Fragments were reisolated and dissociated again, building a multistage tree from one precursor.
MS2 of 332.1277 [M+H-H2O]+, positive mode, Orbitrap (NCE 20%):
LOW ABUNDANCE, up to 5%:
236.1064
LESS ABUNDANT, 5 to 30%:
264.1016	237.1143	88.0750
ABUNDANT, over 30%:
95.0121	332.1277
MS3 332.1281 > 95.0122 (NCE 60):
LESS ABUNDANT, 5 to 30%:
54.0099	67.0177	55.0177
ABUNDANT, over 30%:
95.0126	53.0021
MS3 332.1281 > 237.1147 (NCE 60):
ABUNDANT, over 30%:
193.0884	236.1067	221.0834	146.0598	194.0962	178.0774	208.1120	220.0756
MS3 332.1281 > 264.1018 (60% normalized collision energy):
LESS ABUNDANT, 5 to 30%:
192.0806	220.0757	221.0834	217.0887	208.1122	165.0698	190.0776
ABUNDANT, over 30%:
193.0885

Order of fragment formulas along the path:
C21H18NO3+ -(C16H15NO)-> C5H3O2+
C21H18NO3+ -(C5H3O2)-> C16H15NO+
C21H18NO3+ -(C4H4O)-> C17H14NO2+
Question: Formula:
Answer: C21H19NO4
Question: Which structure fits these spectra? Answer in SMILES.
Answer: Cc1ccc(C(=O)C(C)Oc2cccc(NC(=O)c3ccco3)c2)cc1
Question: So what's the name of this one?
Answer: N-{3-[1-methyl-2-(4-methylphenyl)-2-oxoethoxy]phenyl}-2-furamide
